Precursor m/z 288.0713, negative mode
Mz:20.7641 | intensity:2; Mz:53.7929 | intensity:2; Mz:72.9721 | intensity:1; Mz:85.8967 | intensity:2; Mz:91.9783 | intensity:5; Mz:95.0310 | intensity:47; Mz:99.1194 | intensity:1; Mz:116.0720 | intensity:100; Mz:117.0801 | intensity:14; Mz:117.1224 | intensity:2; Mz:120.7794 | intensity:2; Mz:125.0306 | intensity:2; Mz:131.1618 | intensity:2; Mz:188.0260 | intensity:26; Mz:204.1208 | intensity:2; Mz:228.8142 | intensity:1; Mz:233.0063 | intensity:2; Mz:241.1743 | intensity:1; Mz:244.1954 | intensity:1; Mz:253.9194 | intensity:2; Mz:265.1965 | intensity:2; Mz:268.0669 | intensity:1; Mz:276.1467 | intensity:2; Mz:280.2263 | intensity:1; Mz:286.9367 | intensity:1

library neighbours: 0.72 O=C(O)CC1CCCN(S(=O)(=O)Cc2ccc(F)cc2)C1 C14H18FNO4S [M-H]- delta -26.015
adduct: [M-H]-
neutral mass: 289.0784
candidate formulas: C12H16FNO4S (+0.6 ppm), C12H19NO3S2 (-7.1 ppm), C9H18Cl2FN3O2 (+8.9 ppm); 38 CHNOPSFCl formulas within 10 ppm
formula: C12H16FNO4S
name: (2S)-2-[(4-fluorophenyl)methanesulfonamido]-3-methylbutanoic acid
smiles: CC(C)C(NS(=O)(=O)Cc1ccc(F)cc1)C(=O)O
instrument: Bruker timsTOF Pro 2
collision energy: 40 eV
ccs: 160.1
